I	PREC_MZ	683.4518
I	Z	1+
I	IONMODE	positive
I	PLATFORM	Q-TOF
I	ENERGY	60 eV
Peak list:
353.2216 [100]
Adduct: [2M+Na]+
Formula: C20H30N2O2
Smiles: CC(C)C1(C(=O)N2CC3CC2(C)C3)CC1C(=O)N1CC2CC1(C)C2
